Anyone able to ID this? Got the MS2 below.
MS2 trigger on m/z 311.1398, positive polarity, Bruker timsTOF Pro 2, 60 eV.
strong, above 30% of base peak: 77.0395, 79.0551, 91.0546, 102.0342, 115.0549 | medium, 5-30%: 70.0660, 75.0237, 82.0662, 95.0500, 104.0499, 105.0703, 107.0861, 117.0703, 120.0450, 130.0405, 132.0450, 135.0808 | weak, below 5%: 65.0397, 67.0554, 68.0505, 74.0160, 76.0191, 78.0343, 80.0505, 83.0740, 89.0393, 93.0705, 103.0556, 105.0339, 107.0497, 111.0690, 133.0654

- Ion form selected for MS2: [M+H]+
- So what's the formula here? C18H18N2O3
- Best-matching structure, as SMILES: Cc1ccc(C2CCCN2C(=O)COc2ccccc2C#N)o1
